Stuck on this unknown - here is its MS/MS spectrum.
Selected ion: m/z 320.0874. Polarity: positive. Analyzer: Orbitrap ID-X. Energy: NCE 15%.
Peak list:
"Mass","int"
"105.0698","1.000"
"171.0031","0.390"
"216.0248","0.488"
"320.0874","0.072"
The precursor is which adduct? [M+H]+
exact_mass_neutral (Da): 319.0798
Product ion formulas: 216.0248 C9H11ClNOS+, 171.0031 C8H8ClS+, 105.0698 C8H9+
Give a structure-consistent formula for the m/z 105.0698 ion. C8H9+
Write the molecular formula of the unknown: C17H18ClNOS
Structure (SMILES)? CC(Sc1ccc(Cl)cc1)C(=O)NC(C)c1ccccc1
